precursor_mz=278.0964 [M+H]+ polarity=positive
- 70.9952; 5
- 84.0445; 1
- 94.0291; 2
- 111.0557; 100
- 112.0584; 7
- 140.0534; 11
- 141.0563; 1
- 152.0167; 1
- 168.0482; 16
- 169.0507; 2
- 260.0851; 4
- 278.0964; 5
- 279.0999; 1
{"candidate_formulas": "C8H18F3N3S2 (-1.1 ppm), C13H15N3O2S (+2.3 ppm), C12H20ClNO2S (-4.3 ppm), C8H16ClN7S (+5.3 ppm); 31 CHNOPSFCl formulas within 10 ppm", "formula": "C13H15N3O2S", "precursor_ion": "C13H16N3O2S+", "fragments": "260.0851 C13H14N3OS+, 168.0482 C8H10NOS+, 140.0534 C7H10NS+, 111.0557 C5H7N2O+", "groups": "amide; pyridine; thiazole", "smiles": "CC(C)c1nc(CC(=O)Nc2cnccc2O)cs1", "instrument": "Bruker timsTOF Pro 2", "collision_energy": "stepped 20/40/60 eV", "ccs": "162.2"}
